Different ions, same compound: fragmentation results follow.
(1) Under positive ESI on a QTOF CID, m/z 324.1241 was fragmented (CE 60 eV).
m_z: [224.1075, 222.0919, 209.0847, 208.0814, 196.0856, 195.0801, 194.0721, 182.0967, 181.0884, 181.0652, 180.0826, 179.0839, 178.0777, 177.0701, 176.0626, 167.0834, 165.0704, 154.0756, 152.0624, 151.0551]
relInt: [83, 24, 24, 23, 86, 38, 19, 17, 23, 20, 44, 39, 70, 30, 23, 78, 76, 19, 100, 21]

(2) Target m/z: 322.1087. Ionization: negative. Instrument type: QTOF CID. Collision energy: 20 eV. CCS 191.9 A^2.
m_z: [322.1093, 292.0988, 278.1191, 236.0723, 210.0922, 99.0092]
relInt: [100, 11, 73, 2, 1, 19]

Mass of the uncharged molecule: 323.1168 from 324.1241 as [M+H]+, 323.1160 from 322.1087 as [M-H]-.
formula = C19H17NO4
fragments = from the [M-H]- precursor, 292.0988 C18H14NO3-; 278.1191 C18H16NO2-; 99.0092 C4H3O3-
smiles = O=C(O)C1CC(=O)N(c2cccc(-c3ccc4c(c3)CCO4)c2)C1
